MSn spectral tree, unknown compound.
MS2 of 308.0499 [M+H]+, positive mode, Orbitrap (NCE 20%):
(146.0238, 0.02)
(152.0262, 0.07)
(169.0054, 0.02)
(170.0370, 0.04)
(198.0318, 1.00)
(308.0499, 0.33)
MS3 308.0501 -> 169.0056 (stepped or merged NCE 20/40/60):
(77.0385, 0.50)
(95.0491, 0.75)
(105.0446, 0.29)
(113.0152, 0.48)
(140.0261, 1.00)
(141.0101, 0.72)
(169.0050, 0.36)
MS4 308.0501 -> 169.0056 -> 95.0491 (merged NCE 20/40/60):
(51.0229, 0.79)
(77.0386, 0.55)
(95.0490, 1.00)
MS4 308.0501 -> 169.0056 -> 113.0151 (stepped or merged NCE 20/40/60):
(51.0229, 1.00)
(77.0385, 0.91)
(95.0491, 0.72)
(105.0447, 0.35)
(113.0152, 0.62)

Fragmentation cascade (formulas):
C15H15ClNO2S+ -(C7H9NS)-> C8H6ClO2+ -(C2O2)-> C6H6Cl+
Molecular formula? C15H14ClNO2S. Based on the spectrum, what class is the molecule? Organic acids and derivatives / Carboxylic acids and derivatives. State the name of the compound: clopidogrel carboxylic acid. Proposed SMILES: O=C(O)C(c1ccccc1Cl)N1CCc2sccc2C1.
